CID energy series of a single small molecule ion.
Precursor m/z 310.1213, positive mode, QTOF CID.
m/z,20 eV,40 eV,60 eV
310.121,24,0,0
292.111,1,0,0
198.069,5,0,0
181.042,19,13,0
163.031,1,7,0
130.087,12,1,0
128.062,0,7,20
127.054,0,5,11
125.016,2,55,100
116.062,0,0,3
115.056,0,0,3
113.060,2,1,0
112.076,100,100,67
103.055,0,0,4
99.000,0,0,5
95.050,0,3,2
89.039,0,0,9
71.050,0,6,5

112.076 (C6H10NO+) rules the low-energy spectrum, and 125.016 (C7H6Cl+) rules the high-energy one.
1. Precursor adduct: [M+H]+
2. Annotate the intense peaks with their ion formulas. 181.042 C10H10ClO+, 130.087 C6H12NO2+, 128.062 C10H8+, 127.054 C10H7+, 125.016 C7H6Cl+, 112.076 C6H10NO+
3. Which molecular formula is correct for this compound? C16H20ClNO3
4. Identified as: 2-{3-[4-(4-chlorophenyl)butanamido]cyclobutyl}acetic acid
5. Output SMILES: O=C(O)CC1CC(NC(=O)CCCc2ccc(Cl)cc2)C1
